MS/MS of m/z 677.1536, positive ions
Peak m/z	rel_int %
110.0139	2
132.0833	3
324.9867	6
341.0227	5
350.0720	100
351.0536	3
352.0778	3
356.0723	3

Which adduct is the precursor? [2M+Na]+. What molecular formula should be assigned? C14H12F3N3O3. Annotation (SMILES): CC(NC(=O)c1ccn(-c2cccc(C(F)(F)F)c2)n1)C(=O)O. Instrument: Bruker timsTOF Pro 2. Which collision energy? stepped 20/40/60 eV. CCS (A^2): 244.2.
